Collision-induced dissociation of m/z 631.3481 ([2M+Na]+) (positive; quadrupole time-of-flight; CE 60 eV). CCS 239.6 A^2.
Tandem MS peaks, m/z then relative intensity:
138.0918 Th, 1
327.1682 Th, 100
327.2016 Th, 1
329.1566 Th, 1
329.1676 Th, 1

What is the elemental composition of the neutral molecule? C17H24N2O3. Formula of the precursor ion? C34H48N4NaO6+. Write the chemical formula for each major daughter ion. 327.1682 C17H24N2NaO3+. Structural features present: alcohol, urea, benzene ring. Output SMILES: O=C(NCCc1ccc2c(c1)CCO2)NCC1CCCC1O.
